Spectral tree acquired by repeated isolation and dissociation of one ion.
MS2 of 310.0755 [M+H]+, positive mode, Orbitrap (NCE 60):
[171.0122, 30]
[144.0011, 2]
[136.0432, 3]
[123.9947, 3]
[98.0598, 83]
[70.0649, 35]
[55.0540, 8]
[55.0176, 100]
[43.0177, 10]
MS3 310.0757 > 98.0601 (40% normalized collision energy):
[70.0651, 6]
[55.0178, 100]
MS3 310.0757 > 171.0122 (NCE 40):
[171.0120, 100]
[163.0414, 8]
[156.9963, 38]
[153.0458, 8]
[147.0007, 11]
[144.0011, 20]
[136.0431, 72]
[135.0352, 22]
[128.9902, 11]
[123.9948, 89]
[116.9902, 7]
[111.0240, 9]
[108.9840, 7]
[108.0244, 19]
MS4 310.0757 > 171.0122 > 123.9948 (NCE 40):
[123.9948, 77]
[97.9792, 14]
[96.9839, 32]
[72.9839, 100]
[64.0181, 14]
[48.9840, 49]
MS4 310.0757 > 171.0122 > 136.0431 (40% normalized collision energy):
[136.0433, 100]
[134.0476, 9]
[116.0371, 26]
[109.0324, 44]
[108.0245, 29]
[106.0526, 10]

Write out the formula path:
C14H14ClFN3O2+ -(C9H6ClFN2O)-> C5H8NO+
C14H14ClFN3O2+ -(C7H9NO2)-> C7H5ClFN2+ -(CH2FN)-> C6H3ClN+
C14H14ClFN3O2+ -(C7H9NO2)-> C7H5ClFN2+ -(Cl)-> C7H5FN2+
Question: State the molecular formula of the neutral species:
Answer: C14H13ClFN3O2
Question: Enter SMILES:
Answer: O=C1CCCC(Cc2nc(-c3ccc(Cl)cc3F)no2)N1
